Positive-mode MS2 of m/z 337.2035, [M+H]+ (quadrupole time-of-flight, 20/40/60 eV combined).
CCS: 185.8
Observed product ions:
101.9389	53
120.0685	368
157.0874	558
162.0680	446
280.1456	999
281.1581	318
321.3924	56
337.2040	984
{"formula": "C20H24N4O", "smiles": "Cc1cccc2c1N(C(=O)c1ccnc(N3CCN(C)CC3)c1)CC2"}
